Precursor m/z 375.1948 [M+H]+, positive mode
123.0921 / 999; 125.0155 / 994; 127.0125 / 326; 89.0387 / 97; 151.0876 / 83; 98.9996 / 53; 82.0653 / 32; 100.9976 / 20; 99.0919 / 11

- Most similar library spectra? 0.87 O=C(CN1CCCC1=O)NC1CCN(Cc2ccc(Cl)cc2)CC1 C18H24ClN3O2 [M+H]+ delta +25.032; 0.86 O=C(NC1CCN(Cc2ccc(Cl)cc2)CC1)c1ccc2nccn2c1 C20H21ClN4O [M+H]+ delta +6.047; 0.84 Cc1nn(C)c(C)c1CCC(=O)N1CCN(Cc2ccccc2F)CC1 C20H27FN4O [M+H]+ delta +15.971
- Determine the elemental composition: C20H27ClN4O
- Identify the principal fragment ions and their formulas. 125.0155 C7H6Cl+; 123.0921 C7H11N2+; 89.0387 C7H5+
- SMILES: Cc1nn(C)c(C)c1CC(=O)N1CCCN(Cc2ccc(Cl)cc2)CC1
- Instrument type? Bruker timsTOF Pro 2
- CE: 60 eV
- Collision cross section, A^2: 183.2
